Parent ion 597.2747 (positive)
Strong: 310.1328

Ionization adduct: [2M+Na]+
Molecular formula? C16H18FN3O
Write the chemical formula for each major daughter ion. 310.1328 C16H18FN3NaO+
Which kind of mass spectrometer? Bruker timsTOF Pro 2
Collision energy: 40 eV
CCS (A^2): 233.3
